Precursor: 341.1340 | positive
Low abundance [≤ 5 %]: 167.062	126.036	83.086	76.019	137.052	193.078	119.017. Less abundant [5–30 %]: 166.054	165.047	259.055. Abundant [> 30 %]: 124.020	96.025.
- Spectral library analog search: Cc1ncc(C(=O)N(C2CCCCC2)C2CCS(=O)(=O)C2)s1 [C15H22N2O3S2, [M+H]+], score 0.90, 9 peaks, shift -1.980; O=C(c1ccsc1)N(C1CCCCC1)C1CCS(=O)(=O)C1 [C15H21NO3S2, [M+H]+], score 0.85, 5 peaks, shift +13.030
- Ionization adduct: [M+H]+
- From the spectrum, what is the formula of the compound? C16H21FN2O3S
- Peak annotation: 165.047 C8H6FN2O+; 124.020 C6H3FNO+; 96.025 C5H3FN+
- What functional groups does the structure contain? amide, sulfone, pyridine, aryl fluoride
- Compound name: N-cyclohexyl-N-(1,1-dioxo-1lambda6-thiolan-3-yl)-5-fluoropyridine-3-carboxamide
- Structure, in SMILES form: O=C(c1cncc(F)c1)N(C1CCCCC1)C1CCS(=O)(=O)C1
- MS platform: Bruker timsTOF Pro 2
- Collision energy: 40 eV
- CCS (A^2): 180.9
